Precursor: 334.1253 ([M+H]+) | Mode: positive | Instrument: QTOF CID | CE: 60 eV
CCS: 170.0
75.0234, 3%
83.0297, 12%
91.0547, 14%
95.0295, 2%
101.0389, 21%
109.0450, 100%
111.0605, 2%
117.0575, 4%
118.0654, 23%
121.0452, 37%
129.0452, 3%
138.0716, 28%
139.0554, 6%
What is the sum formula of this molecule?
C18H17F2NO3
Best-matching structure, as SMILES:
c1cc(F)cc(CC(=O)NCC(C(=O)OC)c2ccc(F)cc2)c1
